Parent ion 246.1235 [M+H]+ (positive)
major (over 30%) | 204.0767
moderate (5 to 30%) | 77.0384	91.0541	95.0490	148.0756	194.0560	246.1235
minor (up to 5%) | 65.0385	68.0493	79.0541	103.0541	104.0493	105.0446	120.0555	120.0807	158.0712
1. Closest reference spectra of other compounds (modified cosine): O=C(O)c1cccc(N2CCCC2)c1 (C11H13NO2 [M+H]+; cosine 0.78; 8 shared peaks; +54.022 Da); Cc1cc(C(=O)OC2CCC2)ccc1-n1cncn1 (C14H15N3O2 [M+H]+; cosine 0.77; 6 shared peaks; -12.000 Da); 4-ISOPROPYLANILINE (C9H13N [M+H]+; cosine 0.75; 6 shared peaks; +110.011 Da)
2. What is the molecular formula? C13H15N3O2
3. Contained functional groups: carboxylic acid; pyridine; pyrazole
4. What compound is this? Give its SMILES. CC(C)n1ncc2c(C(=O)O)cc(C3CC3)nc21
5. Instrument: Orbitrap ID-X, MSn scans merged into one pseudo-MS2
6. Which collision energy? NCE 20/30/40/60 merged
